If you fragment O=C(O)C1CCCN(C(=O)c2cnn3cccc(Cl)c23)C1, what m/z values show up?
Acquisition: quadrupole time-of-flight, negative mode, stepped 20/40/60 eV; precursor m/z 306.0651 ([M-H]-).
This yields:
+++ [over 30%]: 151.008 262.075 306.064 | ++ [5 to 30%]: 115.031 116.029 128.070 134.038 157.029 226.096 262.060
CCS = 178.1
